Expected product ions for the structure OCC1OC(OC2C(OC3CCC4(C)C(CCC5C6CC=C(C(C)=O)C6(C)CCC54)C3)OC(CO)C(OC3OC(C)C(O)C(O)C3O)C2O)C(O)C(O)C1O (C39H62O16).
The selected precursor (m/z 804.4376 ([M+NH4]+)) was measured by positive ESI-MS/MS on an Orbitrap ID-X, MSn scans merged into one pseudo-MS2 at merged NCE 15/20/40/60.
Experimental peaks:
| m/z | rel. int. | ion |
|---|---|---|
| 71.049 | 375 | C4H7O+ |
| 85.028 | 568 | C4H5O2+ |
| 129.054 | 661 | C6H9O3+ |
| 147.065 | 472 | C6H11O4+ |
| 273.097 | 333 | C12H17O7+ |
| 299.237 | 160 | C21H31O+ |
| 309.118 | 999 | C12H21O9+ |
| 317.248 | 772 | C21H33O2+ |
